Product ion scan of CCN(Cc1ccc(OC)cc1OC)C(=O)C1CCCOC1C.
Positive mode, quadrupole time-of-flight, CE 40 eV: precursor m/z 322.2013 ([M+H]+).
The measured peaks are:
77.0394:3|91.0551:8|121.0657:58|151.0764:100
